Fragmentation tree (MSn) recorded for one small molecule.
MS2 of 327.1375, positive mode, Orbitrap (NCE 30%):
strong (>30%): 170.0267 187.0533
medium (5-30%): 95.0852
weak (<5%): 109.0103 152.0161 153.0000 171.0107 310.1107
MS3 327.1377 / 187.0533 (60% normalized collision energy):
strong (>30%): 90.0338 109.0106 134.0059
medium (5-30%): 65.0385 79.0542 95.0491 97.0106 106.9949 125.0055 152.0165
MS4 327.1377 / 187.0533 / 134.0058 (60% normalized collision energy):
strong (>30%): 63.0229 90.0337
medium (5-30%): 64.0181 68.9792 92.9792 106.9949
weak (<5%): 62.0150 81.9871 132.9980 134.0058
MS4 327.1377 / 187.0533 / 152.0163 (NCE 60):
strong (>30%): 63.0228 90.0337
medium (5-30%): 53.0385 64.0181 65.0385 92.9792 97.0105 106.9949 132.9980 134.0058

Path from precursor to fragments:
C15H23N2O4S+, minus C8H12O2 gives C7H11N2O2S+, minus H7NO2 gives C7H4NS+
C15H23N2O4S+, minus C8H12O2 gives C7H11N2O2S+, minus H5NO gives C7H6NOS+
So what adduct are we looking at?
[M+H]+
Formula:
C15H22N2O4S
Deduced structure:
N(Cc1ccccc1S(N)(=O)=O)C(=O)C(O)C1CCCCC1
